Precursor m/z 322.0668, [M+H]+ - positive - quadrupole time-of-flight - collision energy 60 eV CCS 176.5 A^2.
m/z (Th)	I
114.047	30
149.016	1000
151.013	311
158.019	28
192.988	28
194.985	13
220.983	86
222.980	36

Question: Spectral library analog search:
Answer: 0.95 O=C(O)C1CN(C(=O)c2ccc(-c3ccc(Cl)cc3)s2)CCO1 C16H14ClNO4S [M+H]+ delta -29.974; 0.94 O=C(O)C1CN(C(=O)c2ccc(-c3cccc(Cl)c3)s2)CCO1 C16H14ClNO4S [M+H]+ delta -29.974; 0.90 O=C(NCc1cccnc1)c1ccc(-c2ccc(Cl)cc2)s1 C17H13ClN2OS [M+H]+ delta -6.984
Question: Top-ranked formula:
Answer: C16H16ClNO2S
Question: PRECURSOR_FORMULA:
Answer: C16H17ClNO2S+
Question: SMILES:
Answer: O=C(NCC1CCCO1)c1ccc(-c2ccc(Cl)cc2)s1
Question: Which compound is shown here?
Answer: 5-(4-chlorophenyl)-N-[(oxolan-2-yl)methyl]thiophene-2-carboxamide
